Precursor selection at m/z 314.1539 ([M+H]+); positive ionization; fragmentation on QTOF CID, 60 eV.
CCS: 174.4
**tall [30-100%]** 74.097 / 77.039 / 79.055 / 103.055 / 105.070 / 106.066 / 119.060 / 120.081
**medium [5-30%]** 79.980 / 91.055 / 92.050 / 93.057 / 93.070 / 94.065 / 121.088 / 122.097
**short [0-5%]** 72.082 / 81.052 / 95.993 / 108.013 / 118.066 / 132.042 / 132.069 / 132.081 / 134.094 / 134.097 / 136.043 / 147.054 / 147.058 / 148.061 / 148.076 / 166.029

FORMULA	C14H23N3O3S
SMILES	c1ccc(CC)cc1NC(=O)CNS(=O)(=O)N(CC)CC
